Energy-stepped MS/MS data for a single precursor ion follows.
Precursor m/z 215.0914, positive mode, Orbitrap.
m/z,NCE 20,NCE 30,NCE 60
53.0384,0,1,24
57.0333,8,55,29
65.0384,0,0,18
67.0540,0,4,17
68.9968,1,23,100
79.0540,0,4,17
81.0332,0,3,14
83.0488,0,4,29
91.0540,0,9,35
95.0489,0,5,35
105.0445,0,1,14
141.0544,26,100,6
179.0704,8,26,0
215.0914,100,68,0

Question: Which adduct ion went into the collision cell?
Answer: [M+H]+
Question: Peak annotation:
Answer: 179.0704 C10H11O3+, 141.0544 C7H9O3+, 95.0489 C6H7O+, 83.0488 C5H7O+, 81.0332 C5H5O+, 57.0333 C3H5O+
Question: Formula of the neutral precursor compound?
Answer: C10H14O5
Question: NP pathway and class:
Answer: Polyketides / Cyclic polyketides / 2-pyrone derivatives
Question: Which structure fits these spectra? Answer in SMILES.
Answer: CCC(O)c1oc(=O)cc(OC)c1CO
Question: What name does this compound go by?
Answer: (-)-annularin C
Question: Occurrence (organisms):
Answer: Annulusmagnus triseptatus
